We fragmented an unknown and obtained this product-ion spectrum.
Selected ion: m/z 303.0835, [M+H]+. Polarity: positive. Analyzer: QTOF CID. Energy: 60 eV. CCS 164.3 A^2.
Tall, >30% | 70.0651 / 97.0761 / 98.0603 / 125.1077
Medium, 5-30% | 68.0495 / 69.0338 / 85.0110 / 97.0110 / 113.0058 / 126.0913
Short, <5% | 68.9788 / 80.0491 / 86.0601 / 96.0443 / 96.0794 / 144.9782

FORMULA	C12H18N2O3S2
SMILES	Cc1ccc(S(=O)(=O)NCCCN2CCCC2=O)s1
